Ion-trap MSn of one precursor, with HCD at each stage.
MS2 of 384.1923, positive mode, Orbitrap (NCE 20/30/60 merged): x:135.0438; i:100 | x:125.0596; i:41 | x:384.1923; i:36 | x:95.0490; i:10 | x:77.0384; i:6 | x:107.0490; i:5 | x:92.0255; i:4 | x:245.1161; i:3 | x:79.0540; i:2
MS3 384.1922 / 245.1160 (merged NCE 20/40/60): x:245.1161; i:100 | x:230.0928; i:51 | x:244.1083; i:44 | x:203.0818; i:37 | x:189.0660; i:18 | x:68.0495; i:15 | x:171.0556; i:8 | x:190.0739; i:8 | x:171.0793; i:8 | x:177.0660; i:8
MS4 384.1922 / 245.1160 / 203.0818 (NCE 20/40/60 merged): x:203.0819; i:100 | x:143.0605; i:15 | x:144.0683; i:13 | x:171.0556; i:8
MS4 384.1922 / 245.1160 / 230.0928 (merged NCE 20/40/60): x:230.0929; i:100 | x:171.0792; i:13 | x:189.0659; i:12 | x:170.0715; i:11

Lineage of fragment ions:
C21H26N3O4+, minus C8H11O2 gives C13H15N3O2+, minus C2H4N gives C11H11N2O2+
C21H26N3O4+, minus C8H11O2 gives C13H15N3O2+, minus CH3 gives C12H12N3O2+
Q: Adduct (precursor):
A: [M+H]+
Q: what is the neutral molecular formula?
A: C21H25N3O4
Q: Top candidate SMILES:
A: COC(=O)c1ccc(N2CCN(C)CC2)c(NC(=O)c2cccc(OC)c2)c1
